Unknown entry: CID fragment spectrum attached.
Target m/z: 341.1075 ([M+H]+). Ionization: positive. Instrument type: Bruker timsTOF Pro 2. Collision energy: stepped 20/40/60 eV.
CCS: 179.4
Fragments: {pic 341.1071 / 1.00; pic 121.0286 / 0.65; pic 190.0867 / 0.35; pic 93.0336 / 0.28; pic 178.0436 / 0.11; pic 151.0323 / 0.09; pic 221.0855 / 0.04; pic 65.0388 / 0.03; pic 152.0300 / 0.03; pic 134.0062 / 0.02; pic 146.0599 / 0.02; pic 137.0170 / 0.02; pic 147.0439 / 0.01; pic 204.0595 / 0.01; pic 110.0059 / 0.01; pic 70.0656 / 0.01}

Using [M+H]+, the arithmetic 341.1075 - 1.0073 gives 340.1002 Da for M.
10 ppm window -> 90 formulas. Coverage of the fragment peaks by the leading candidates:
C10H16N10S2 +0.4 ppm, 100%
C14H17FN4O3S -0.9 ppm, 100%
C17H16N4O2S +2.4 ppm, 100%
Product-ion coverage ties C17H16N4O2S with C10H16N10S2; formula assigned as C17H16N4O2S (+2.4 ppm, RDBE 12).
Annotated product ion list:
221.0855 C10H13N4S+, loss of C7H4O2
190.0867 C11H12NO2+, loss of C6H5N3S
178.0436 C8H8N3S+, loss of C9H9NO2
121.0286 C7H5O2+, loss of C10H12N4S
93.0336 C6H5O+, loss of C11H12N4OS
The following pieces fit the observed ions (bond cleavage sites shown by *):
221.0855 *N1CCN(c2ncnc3ccsc23)CC1
190.0867 *CCN(CC*)C(=O)c1cccc(O)c1
121.0286 *C(=O)c1cccc(O)c1
93.0336 *c1cccc(O)c1
This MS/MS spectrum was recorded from O=C(c1cccc(O)c1)N1CCN(c2ncnc3ccsc23)CC1, which has the formula C17H16N4O2S.
